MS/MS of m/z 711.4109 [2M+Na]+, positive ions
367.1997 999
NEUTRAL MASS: 344.2100
FORMULA: C20H28N2O3
FRAGMENTS: 367.1997 C20H28N2NaO3+
INSTRUMENT: Bruker timsTOF Pro 2
COLLISION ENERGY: stepped 20/40/60 eV
CCS: 285.3
